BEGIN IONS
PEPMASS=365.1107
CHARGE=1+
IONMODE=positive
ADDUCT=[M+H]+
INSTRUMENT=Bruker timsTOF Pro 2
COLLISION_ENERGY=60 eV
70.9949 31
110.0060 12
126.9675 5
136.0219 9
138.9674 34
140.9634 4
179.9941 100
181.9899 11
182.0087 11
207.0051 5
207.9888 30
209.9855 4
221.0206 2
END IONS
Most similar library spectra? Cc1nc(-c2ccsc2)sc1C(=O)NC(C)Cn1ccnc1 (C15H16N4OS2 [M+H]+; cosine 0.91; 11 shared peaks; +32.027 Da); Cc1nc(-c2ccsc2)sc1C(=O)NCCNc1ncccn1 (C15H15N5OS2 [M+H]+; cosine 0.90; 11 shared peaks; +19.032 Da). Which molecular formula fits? C16H20N4O2S2. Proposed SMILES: C1C(NC(=O)c2sc(-c3ccsc3)nc2C)CCN1C(=O)NCC.
